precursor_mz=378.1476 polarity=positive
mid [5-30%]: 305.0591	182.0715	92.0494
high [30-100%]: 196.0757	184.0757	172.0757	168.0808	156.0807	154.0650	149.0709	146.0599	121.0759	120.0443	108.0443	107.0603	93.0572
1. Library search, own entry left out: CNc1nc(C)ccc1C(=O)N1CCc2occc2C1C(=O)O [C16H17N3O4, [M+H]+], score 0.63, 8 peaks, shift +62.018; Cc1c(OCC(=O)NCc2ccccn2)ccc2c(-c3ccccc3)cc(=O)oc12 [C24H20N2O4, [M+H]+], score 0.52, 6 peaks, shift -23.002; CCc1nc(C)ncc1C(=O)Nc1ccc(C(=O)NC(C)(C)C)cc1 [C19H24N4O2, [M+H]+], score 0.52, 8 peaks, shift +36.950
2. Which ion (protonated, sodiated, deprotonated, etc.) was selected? [M+H]+
3. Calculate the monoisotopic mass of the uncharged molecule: 377.1409
4. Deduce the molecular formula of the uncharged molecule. C18H23N3O4S
5. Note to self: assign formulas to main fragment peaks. 149.0709 C8H9N2O+; 120.0443 C7H6NO+; 107.0603 C6H7N2+
6. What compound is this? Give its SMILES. CCC(C)NS(=O)(=O)c1ccc(OCC(=O)NCc2ccncc2)cc1
7. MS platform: Orbitrap ID-X
8. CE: NCE 60
